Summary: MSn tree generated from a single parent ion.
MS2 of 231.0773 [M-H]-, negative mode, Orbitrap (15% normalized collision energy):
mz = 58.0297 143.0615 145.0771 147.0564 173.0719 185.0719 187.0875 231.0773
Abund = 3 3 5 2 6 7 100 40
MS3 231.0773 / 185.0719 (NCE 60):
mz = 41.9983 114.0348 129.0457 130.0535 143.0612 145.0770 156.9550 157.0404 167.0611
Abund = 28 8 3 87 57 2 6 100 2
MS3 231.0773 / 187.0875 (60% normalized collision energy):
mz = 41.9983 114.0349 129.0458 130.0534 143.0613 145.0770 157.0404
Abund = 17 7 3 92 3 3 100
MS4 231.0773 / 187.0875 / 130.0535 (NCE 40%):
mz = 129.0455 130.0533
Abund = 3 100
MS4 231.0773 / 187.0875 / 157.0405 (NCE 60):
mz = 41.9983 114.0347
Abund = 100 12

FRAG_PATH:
C12H11N2O3-, minus CH2O2 gives C11H9N2O-
C12H11N2O3-, minus CO2 gives C11H11N2O-, minus C3H5O gives C8H6N2-
C12H11N2O3-, minus CO2 gives C11H11N2O-, minus C2H6 gives C9H5N2O-
Best-fit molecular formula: C12H12N2O3
Which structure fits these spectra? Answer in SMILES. c1cc(NC(C)=O)c2ccn(CC(=O)O)c2c1
